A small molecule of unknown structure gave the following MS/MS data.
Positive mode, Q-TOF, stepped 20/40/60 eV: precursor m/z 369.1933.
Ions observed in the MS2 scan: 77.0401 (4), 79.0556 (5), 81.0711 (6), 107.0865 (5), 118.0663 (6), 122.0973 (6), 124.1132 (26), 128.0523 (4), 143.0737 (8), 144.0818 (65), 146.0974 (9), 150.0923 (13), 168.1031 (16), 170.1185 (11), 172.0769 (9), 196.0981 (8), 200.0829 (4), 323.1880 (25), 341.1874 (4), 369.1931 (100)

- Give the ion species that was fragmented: [M+H]+
- What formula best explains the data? C20H24N4O3
- Top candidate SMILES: Cc1c(CC(=O)N2C(C(=O)O)CC3CCCCC32)nnn1-c1ccccc1
